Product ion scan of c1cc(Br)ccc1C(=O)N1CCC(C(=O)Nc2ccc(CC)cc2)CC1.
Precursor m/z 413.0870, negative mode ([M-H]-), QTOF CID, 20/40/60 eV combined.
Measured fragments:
78.918 (100), 413.084 (92), 214.124 (59), 120.079 (58), 173.049 (4), 89.039 (4), 223.023 (3), 178.941 (3)
CCS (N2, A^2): 214.9
